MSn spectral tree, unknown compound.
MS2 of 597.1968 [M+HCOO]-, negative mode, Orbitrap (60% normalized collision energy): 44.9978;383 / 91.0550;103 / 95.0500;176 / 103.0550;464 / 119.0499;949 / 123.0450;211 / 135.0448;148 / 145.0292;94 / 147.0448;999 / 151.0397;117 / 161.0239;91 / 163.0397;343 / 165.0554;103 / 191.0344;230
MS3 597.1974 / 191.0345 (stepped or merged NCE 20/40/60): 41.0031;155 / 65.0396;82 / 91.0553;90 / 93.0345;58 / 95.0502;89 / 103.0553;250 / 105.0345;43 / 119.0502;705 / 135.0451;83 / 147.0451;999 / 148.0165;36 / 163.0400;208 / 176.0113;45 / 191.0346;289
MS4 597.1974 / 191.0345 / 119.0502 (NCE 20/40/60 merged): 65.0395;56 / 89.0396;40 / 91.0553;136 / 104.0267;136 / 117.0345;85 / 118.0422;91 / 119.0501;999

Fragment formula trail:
C31H33O12-, minus C21H26O8 gives C10H7O4-, minus C2O3 gives C8H7O-
1. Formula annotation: C30H32O10
2. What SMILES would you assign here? CC(C)=CC(O)C12OC1C(=O)C1=C(C2=O)C2OC(C)C1C1C(C)OC=C3C(=O)C4(C(O)C=C(C)C)OC4C(=O)C321
